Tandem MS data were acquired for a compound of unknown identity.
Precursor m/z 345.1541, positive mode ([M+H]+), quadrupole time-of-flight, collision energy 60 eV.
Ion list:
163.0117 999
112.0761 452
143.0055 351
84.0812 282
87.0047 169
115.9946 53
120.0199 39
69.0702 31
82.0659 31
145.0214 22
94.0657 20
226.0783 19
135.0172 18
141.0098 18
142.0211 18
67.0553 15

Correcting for [M+H]+, the parent compound comes out at 345.1541 - 1.0073 = 344.1468 Da.
Formula: C15H19F3N4O2, +2.4 ppm, RDBE 7 (one of 63 candidates at 10 ppm).
With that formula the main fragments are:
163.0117 C5H2F3N2O+, loss of C10H18N2O
143.0055 C5HF2N2O+, loss of C10H19FN2O
112.0761 C6H10NO+, loss of C9H10F3N3O
84.0812 C5H10N+, loss of C10H10F3N3O2; tetrahydropyridinium (piperidine type)
82.0659 C5H8N+, loss of C10H12F3N3O2
69.0702 C5H9+, loss of C10H11F3N4O2
Fragment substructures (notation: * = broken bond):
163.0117 *C(=O)c1[nH]ncc1C(F)(F)F
84.0812 *C1CCCN(*)C1
82.0659 *C1CCCN(*)C1
Confirmed: O=C(NCC1CC1)C1CCCN(C(=O)c2[nH]ncc2C(F)(F)F)C1 (C15H19F3N4O2).
